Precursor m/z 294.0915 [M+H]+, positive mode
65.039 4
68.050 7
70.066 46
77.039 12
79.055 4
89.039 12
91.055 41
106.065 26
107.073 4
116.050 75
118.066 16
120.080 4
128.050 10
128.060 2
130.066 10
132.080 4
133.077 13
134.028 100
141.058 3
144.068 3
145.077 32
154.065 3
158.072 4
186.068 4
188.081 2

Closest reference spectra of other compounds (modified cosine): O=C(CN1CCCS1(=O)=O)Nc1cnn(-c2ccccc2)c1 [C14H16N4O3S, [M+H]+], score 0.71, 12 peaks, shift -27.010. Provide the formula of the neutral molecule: C13H15N3O3S. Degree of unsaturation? 8. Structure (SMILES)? Cc1ccccc1-c1noc(CN2CCCS2(=O)=O)n1. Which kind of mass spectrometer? Bruker timsTOF Pro 2. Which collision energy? 60 eV. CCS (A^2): 163.0.
